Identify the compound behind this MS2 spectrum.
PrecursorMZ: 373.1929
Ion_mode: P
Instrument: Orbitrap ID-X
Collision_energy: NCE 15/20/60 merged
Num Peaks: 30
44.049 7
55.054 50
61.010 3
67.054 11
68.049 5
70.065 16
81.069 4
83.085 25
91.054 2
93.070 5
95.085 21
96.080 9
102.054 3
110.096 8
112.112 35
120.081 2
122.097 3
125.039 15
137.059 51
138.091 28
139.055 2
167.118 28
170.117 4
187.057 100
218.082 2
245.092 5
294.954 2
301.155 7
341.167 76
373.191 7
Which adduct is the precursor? [M+H]+
Which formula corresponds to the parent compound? C18H26F2N2O4
Deduced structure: COc1ccc(CNC(=O)N2CCCC(C)(OC)CC2)cc1OC(F)F
